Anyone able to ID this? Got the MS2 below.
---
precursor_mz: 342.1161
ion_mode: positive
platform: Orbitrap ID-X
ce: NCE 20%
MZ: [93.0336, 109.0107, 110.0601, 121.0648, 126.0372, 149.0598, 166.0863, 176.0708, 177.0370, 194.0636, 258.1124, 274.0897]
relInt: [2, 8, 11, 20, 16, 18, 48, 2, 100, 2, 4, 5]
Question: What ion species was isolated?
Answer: [M+H]+
Question: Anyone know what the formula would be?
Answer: C19H19NO3S
Question: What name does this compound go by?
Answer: N-[2-(furan-2-yl)-2-(thiophen-2-yl)ethyl]-2-(3-methoxyphenyl)acetamide
Question: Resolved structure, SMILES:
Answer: COc1cccc(CC(=O)NCC(c2ccco2)c2cccs2)c1
